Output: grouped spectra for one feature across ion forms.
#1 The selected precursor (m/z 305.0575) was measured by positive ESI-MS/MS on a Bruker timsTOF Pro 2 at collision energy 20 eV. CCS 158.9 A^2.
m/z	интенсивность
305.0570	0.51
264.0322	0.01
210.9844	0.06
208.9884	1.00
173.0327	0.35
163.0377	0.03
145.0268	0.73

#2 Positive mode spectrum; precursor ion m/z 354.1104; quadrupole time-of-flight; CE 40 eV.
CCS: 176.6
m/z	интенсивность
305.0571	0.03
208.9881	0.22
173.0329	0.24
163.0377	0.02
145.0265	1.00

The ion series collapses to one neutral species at 336.0764 from 305.0575 as [M+H-CH3OH]+, 336.0766 from 354.1104 as [M+NH4]+.
formula: C13H15F3N2O3S
fragments: from the [M+H-CH3OH]+ precursor, 208.9884 C7H4F3O2S+; 145.0268 C7H4F3+
smiles: COCCN(CCC#N)S(=O)(=O)c1cccc(C(F)(F)F)c1
